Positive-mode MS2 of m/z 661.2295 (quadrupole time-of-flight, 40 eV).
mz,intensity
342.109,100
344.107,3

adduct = [2M+Na]+
formula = C15H18ClN5O
fragments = 342.109 C15H18ClN5NaO+
